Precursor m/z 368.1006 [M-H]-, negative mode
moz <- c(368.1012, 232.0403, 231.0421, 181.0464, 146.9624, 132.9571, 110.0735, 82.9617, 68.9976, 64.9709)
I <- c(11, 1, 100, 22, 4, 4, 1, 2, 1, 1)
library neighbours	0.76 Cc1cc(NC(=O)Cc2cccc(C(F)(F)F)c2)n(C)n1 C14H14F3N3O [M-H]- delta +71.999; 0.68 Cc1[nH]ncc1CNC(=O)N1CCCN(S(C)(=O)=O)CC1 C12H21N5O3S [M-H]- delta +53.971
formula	C12H18F3N5O3S
precursor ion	C12H17F3N5O3S-
fragments	231.0421 C6H10F3N2O2S-, 146.9624 CF3NO2S-, 132.9571 CF3O2S-
smiles	CCn1cc(NC(=O)NC2CCN(S(=O)(=O)C(F)(F)F)CC2)cn1
instrument	Bruker timsTOF Pro 2
collision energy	stepped 20/40/60 eV
ccs	184.2
